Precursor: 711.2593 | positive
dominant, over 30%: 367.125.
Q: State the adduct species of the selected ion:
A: [2M+Na]+
Q: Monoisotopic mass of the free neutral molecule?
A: 344.1348
Q: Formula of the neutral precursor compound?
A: C16H19F3N2O3
Q: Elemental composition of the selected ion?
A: C32H38F6N4NaO6+
Q: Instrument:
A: Bruker timsTOF Pro 2
Q: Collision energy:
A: 20 eV
Q: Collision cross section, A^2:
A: 244.8
